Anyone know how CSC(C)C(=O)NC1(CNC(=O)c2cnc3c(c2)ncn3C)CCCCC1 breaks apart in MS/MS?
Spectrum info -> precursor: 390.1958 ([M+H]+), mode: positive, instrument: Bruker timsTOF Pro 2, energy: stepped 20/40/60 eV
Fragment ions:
mz,intensity,formula
75.027,45,C3H7S+
95.086,68,C7H11+
112.112,53,C7H14N+
160.051,77,C8H6N3O+
177.078,98,C8H9N4O+
213.142,69,C11H21N2S+
214.127,100,C11H20NOS+
390.197,47,C19H28N5O2S+
